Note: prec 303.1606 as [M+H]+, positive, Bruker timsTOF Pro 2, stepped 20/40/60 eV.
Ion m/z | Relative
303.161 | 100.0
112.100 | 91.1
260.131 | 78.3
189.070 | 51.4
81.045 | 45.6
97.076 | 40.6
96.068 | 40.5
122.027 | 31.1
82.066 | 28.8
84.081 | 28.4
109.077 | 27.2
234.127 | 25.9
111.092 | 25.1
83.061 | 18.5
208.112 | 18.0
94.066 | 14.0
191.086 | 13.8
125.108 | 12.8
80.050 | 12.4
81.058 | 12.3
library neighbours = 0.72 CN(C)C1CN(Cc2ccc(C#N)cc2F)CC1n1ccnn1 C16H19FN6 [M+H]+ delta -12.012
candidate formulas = C11H19F5N4 (+1.1 ppm), C11H22N6O2S (+2.7 ppm), C14H24FN2O2P (-8.7 ppm); 25 CHNOPSFCl formulas within 10 ppm
formula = C11H22N6O2S
smiles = N(CCN1CC(N(C)C)C(n2ccnn2)C1)S(C)(=O)=O
